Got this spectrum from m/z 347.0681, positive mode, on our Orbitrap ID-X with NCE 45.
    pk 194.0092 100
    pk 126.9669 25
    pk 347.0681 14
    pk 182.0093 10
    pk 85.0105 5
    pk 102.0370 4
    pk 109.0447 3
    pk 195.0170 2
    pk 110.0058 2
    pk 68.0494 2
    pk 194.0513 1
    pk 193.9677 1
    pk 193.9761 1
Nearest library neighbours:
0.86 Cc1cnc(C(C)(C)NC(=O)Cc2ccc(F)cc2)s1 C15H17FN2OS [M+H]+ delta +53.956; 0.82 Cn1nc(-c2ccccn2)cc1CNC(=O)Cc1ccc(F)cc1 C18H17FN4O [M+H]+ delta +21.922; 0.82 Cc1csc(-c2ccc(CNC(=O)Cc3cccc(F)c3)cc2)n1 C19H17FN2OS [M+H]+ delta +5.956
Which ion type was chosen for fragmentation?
[M+H]+
If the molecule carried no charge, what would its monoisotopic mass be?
346.0610
Formulas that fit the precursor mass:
C17H15FN2OS2 (-0.5 ppm), C12H18F3O4PS (-2.1 ppm), C12H15F5N2S2 (+3.3 ppm), C19H11ClN4O (-3.8 ppm); 62 CHNOPSFCl formulas within 5 ppm
Chemical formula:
C17H15FN2OS2
Precursor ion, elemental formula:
C17H16FN2OS2+
Label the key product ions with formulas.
194.0092 C9H8NS2+, 182.0093 C8H8NS2+, 85.0105 C4H5S+
Signature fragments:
109.0447 = fluorobenzyl
SMILES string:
Cc1nc(-c2cccs2)sc1CNC(=O)Cc1ccccc1F
